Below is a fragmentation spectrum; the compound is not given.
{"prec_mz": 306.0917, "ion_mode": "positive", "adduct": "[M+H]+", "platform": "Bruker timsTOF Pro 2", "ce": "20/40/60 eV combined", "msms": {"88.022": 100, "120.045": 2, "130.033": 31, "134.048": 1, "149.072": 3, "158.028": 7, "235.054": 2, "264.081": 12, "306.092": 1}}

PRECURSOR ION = C14H16N3O3S+
FORMULA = C14H15N3O3S
SMILES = COc1ccccc1-c1noc(C2CSCN2C(C)=O)n1
NAME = 1-{4-[3-(2-methoxyphenyl)-1,2,4-oxadiazol-5-yl]-1,3-thiazolidin-3-yl}ethan-1-one
